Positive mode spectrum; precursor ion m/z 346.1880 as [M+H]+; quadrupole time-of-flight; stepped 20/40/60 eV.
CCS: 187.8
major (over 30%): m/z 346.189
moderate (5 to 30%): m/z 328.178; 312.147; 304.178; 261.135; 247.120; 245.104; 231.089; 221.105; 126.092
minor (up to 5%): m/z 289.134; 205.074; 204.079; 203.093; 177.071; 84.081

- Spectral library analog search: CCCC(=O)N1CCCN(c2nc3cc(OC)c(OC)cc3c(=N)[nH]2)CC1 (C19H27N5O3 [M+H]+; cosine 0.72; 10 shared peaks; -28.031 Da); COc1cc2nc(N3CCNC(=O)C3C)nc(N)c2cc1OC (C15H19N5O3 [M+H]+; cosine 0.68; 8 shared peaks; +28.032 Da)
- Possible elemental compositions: C17H23N5O3 (+1.8 ppm), C11H25F2N5O5 (-4.8 ppm), C13H29ClFN3O4 (-6.8 ppm), C15H22F3N5O (+8.9 ppm); 37 CHNOPSFCl formulas within 10 ppm
- Which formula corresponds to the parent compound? C17H23N5O3
- Assigned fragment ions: 328.178 C17H22N5O2+, 304.178 C15H22N5O2+, 247.120 C12H15N4O2+, 231.089 C11H11N4O2+, 126.092 C7H12NO+
- Compound: 1-[(3R)-4-(4-amino-6,7-dimethoxyquinazolin-2-yl)-3-methylpiperazin-1-yl]ethan-1-one
- Structure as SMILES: O(C)c1cc2c(N)nc(N3CCN(C(C)=O)CC3C)nc2cc1OC
